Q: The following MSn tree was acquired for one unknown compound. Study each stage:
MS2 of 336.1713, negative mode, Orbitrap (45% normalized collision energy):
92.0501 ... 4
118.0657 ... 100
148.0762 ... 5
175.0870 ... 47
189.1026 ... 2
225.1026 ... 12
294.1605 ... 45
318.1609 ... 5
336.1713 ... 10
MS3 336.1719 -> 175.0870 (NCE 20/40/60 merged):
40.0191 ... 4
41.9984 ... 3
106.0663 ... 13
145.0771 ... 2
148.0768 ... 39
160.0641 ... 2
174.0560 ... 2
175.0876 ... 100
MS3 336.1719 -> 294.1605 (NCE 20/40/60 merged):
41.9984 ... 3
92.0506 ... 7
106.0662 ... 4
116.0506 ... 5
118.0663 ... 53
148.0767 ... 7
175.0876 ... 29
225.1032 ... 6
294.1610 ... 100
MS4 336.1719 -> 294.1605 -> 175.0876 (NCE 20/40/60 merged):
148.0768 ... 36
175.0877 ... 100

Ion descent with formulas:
C20H22N3O2- -(C10H11NO)-> C10H11N2O-
C20H22N3O2- -(C2H2O)-> C18H20N3O- -(C8H9N)-> C10H11N2O-
adduct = [M-H]-
formula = C20H23N3O2
smiles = CC(=O)Nc1cc(C(=O)N2CCN(c3ccccc3)CC2)ccc1C
